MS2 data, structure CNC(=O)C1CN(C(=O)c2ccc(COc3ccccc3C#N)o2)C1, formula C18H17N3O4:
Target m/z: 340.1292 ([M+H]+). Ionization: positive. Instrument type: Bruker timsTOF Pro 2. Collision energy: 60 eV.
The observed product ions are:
S, over 30%:
108.0210 / 80.0261
M, 5 to 30%:
115.0546 / 86.0604 [C4H8NO+] / 170.0596 [C11H8NO+] / 116.0506 [C8H6N+] / 79.0181 [C5H3O+] / 81.0337 [C5H5O+] / 116.0716
W, up to 5%:
120.0444 [C7H6NO+] / 91.0540 [C7H7+] / 152.0503 [C11H6N+] / 141.0597 / 98.0600 [C5H8NO+] / 96.0445 [C5H6NO+] / 198.0537 / 106.0293 [C6H4NO+] / 97.0286 [C5H5O2+]
Collision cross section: 179.3
